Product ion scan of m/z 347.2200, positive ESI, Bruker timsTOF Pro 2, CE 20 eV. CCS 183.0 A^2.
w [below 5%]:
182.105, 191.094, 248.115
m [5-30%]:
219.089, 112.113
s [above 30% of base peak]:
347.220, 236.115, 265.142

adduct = [M+H]+
fragments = 265.142 C11H17N6O2+; 236.115 C10H14N5O2+; 219.089 C10H11N4O2+; 182.105 C7H12N5O+; 112.113 C7H14N+
formula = C17H26N6O2
smiles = Cc1nnc2n1CC(C(N)=O)N(C(=O)C1CN(C3CCCCC3)C1)C2
